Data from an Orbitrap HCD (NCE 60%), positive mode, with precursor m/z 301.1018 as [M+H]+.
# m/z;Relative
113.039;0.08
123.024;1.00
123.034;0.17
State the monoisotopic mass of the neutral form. 300.0944
State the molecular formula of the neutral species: C13H17FN2O3S
Structure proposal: C(=O)(c1ccc(F)cc1)N1CCCN(S(C)(=O)=O)CC1
